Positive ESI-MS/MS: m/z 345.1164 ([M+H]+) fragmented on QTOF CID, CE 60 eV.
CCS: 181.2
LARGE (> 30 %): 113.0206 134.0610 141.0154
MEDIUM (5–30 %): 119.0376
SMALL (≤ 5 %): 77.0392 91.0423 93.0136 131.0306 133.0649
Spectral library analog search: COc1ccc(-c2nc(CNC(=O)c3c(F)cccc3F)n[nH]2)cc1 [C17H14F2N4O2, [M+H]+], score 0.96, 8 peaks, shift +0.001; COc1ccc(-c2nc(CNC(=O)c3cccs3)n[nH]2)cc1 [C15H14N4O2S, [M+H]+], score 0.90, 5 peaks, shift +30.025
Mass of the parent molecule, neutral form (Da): 344.1085
Molecular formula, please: C17H14F2N4O2
Precursor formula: C17H15F2N4O2+
Moieties: amide; methoxy; benzene ring; aryl fluoride
SMILES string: COc1ccc(-c2nc(CNC(=O)c3ccc(F)cc3F)n[nH]2)cc1
